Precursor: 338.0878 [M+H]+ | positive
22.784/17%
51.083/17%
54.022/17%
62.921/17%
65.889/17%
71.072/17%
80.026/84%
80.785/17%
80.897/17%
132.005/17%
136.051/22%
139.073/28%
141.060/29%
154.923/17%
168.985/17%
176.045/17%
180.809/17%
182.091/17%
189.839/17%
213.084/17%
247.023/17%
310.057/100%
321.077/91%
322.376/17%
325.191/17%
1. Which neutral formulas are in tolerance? C10H18F3NO6S (-0.5 ppm), C12H15F3N3O3P (+0.6 ppm), C9H21Cl2N3O6 (-0.6 ppm), C15H19Cl2F2NO (-1.9 ppm), C13H17F2NO5S (+2.9 ppm); 81 CHNOPSFCl formulas within 10 ppm
2. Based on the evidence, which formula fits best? C13H17F2NO5S
3. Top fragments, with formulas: 310.057 C11H14F2NO5S+; 80.026 C5H4O+; 71.072 C4H9N+
4. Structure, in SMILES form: Cc1oc(C)c(S(=O)(=O)NCC2CCCC2(F)F)c1C(=O)O
5. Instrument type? Bruker timsTOF Pro 2
6. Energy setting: 20/40/60 eV combined
7. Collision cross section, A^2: 240.6
